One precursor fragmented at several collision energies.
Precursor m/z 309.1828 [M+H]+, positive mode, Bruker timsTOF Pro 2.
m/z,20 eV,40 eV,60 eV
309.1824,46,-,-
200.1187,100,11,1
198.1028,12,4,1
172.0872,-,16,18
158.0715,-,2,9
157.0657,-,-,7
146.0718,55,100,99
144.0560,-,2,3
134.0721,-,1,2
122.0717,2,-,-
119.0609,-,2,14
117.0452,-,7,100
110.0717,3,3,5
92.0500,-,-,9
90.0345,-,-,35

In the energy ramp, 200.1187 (C12H14N3+) starts as the base peak and 117.0452 (C7H5N2+) ends as it.
{"formula": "C17H20N6", "smiles": "Cc1ccc(N2CCC(N(C)c3cccnn3)CC2)nc1C#N", "name": "3-methyl-6-{4-[methyl(pyridazin-3-yl)amino]piperidin-1-yl}pyridine-2-carbonitrile"}
